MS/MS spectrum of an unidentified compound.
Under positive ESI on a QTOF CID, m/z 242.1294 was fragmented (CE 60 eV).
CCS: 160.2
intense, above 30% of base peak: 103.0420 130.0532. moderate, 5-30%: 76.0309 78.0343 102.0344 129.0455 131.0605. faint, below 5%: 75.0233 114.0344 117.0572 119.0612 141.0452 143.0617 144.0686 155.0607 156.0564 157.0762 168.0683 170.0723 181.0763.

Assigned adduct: [M+H]+. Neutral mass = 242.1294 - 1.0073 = 241.1221 Da.
formula_candidates=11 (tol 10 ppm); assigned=C14H15N3O; error=+2.5 ppm; rdbe=9
Reading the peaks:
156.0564 C9H6N3+, loss of C5H10O
131.0605 C8H7N2+, loss of C6H9NO
130.0532 C8H6N2+, loss of C6H10NO
129.0455 C8H5N2+, loss of C6H11NO
78.0343 C5H4N+, loss of C9H12N2O
Likely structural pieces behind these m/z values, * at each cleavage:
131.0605 *c1ccnc2ccncc12
130.0532 *c1ccnc2ccncc12
129.0455 *c1ccnc2ccncc12
Spectrum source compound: CC1(C)CC1NC(=O)c1ccnc2ccncc12, C14H15N3O.
